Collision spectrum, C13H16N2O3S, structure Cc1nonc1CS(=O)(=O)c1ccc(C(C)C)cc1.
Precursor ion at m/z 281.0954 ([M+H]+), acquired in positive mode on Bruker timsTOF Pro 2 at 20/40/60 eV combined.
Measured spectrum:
77.0395|27 <C6H5+>, 78.0469|11 <C6H6+>, 91.0548|100 <C7H7+>, 97.0404|17 <C4H5N2O+>, 103.0546|13 <C8H7+>, 104.0625|34 <C8H8+>, 105.0700|16 <C8H9+>, 117.0704|25 <C9H9+>, 118.0739|17, 119.0861|49 <C9H11+>, 133.1022|11, 141.0009|11 <C6H5O2S+>, 147.0929|12, 152.0298|21 <C8H8OS+>, 167.0531|63 <C9H11OS+>, 182.0277|68, 183.0482|51 <C9H11O2S+>, 224.0745|32, 239.0491|56 <C10H11N2O3S+>, 281.0956|22 <C13H17N2O3S+>
